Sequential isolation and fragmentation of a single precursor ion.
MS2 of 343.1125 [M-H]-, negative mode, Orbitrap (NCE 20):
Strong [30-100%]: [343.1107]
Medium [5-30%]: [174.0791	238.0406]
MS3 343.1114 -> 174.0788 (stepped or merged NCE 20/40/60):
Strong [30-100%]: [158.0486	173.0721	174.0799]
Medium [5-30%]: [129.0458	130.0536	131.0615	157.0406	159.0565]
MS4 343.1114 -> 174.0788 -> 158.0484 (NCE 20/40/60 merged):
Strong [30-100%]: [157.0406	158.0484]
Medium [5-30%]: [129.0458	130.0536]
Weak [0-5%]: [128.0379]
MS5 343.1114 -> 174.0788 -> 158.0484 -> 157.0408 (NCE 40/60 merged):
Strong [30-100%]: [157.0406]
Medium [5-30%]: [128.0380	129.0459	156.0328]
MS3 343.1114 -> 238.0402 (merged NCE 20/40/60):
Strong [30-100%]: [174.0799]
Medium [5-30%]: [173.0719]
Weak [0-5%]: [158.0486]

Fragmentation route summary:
C18H19N2O3S- -(C8H9O2S)-> C10H10N2O- -(CH4)-> C9H6N2O- -(H)-> C9H5N2O-
C18H19N2O3S- -(C8H9)-> C10H10N2O3S-
1. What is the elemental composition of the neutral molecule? C18H20N2O3S
2. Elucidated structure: Cc1cccc(CS(=O)(=O)Nc2ccc3c(c2)CCC(=O)N3C)c1
